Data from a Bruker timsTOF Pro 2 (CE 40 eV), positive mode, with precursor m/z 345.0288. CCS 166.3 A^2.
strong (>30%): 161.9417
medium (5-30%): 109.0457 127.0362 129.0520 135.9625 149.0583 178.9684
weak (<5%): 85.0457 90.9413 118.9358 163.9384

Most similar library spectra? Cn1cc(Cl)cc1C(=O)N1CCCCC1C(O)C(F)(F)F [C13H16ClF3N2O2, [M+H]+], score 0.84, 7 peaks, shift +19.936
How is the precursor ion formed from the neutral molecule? [M+H]+
What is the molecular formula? C11H12ClF3N2O3S
Which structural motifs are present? amide, trifluoromethyl, aryl chloride
Tentative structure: O=C(NC(CC1CCCO1)C(F)(F)F)c1snc(O)c1Cl
